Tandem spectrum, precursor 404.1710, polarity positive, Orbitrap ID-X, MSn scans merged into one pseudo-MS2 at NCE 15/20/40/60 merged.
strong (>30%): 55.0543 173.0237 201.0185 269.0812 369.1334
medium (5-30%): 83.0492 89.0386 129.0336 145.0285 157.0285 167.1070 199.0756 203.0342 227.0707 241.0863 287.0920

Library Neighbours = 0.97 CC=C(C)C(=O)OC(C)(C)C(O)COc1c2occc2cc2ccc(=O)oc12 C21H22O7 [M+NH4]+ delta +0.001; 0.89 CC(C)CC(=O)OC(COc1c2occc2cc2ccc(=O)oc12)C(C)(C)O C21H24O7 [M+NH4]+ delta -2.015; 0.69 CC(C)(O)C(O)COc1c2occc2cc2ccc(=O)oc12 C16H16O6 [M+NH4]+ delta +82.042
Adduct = [M+NH4]+
Formula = C21H22O7
Precursor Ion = C21H26NO7+
Fragments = 369.1334 C21H21O6+, 269.0812 C16H13O4+, 55.0543 C4H7+
Class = Coumarins and derivatives / Furanocoumarins
Smiles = CC=C(C)C(=O)OC(COc1c2occc2cc2ccc(=O)oc12)C(C)(C)O
Name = Tomasin
